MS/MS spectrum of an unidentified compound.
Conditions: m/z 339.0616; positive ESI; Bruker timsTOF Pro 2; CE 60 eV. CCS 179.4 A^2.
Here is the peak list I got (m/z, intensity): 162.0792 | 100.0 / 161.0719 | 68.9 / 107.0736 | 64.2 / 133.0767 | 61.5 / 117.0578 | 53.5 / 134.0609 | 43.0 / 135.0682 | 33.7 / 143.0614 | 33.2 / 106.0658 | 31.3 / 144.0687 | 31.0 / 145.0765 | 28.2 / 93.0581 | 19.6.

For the [M+H]+ case the neutral comes to 339.0616 - 1.0073 = 338.0543 Da.
125 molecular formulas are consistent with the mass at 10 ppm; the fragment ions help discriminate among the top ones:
C10H10N8O4S -0.7 ppm, 100%
C18H14N2OS2 -1.3 ppm, 100%
C17H10N2O6 +1.3 ppm, 100%
C15H12F2N2O3S +1.9 ppm, 100%
Equal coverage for C15H12F2N2O3S and C17H10N2O6 in the MS/MS; the formula we report is C15H12F2N2O3S (+1.9 ppm, RDBE 10).
Going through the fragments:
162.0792 C9H10N2O+, loss of C6H3F2O2S
145.0765 C9H9N2+, loss of C6H4F2O3S
144.0687 C9H8N2+, loss of C6H5F2O3S
135.0682 C8H9NO+, loss of C7H4F2NO2S
117.0578 C8H7N+, loss of C7H6F2NO3S
Interpreted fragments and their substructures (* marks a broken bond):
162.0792 *Nc1ccc2c(c1)CCC(=O)N2
The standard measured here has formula C15H12F2N2O3S and structure O=C1CCc2cc(NS(=O)(=O)c3cccc(F)c3F)ccc2N1.
